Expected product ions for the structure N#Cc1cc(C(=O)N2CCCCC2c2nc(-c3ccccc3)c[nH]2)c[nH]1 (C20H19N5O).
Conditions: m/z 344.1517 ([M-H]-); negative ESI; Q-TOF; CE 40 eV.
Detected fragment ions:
DOMINANT [> 30 %]	226.1349
INTERMEDIATE [5–30 %]	91.0294 182.0844 200.0827 143.0613
MINOR [≤ 5 %]	224.1188 156.0692 209.1078
Ion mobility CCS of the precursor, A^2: 203.6
